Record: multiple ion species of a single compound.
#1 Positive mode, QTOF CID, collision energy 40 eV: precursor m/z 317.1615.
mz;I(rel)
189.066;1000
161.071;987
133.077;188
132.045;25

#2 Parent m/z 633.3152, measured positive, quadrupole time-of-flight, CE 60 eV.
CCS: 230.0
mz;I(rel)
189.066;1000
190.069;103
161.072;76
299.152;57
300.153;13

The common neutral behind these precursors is 316.1542 from 317.1615 as [M+H]+; 316.1540 from 633.3152 as [2M+H]+.
- Which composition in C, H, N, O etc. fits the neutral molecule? C16H20N4O3
- Fragment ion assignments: from the [2M+H]+ precursor, 299.152 C16H19N4O2+; 189.066 C10H9N2O2+; 161.072 C9H9N2O+
- Propose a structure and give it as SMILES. c1(C(=O)NCCC2CCC(=O)N2)ccc2oc(N(C)C)nc2c1
